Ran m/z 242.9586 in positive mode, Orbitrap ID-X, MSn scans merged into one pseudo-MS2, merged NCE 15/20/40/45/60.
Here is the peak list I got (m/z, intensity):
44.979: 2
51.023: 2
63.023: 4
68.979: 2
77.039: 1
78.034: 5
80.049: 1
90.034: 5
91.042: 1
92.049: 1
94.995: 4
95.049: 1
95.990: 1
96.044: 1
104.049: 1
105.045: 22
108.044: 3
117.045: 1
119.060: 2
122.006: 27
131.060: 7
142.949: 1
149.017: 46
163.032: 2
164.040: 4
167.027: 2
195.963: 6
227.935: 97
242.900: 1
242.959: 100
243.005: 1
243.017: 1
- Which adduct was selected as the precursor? [M+H]+
- What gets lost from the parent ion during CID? CH3 (a methyl radical) to 227.935
- Neutral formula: C8H7BrN2S
- Can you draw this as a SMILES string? CSc1nc2ccc(Br)cc2[nH]1
